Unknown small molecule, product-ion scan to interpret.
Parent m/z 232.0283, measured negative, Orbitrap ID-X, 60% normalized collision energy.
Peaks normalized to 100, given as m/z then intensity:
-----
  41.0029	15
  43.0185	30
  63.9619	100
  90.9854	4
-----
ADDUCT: [M-H]-
FORMULA: C8H11NO5S
SMILES: CC1(C)C(C(=O)O)N2C(=O)CC2S1(=O)=O
NAME: Sulbactam
